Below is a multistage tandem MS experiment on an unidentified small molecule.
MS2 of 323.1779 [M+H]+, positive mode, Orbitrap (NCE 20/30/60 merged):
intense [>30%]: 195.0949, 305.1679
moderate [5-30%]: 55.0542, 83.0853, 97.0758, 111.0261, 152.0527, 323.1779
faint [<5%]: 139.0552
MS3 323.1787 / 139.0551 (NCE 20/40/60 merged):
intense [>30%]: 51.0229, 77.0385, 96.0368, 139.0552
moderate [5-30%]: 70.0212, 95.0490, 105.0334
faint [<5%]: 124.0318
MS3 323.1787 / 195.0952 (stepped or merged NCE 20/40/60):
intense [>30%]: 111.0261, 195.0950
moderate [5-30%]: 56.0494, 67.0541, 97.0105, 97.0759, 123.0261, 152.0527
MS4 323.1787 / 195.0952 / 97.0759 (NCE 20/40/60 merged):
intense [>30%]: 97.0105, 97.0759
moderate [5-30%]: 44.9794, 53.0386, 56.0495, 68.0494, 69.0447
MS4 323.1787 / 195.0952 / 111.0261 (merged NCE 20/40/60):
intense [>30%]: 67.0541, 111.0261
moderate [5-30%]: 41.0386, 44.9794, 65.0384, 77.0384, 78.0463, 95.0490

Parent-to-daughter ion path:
C17H27N2O2S+, minus C7H12O2 gives C10H15N2S+, minus C5H6S gives C5H9N2+
C17H27N2O2S+, minus C7H12O2 gives C10H15N2S+, minus C4H8N2 gives C6H7S+
{"formula": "C17H26N2O2S", "smiles": "O=C(CC1CCCC1)N1CCN(CC(O)c2cccs2)CC1"}
